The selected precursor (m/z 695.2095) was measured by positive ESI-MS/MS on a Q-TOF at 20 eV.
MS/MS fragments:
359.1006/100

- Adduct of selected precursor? [2M+Na]+
- Formula: C17H18F2N2OS
